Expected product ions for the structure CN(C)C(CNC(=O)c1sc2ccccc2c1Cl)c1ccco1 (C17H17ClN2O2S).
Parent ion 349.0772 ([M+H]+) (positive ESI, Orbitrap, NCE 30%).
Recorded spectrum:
small peaks (up to 5%)	95.013 235.993 [C11H7ClNOS+]
mid-size peaks (5 to 30%)	136.039 [C7H6NO2+] 304.019 [C15H11ClNO2S+]
big peaks (over 30%)	194.966 [C9H4ClOS+]
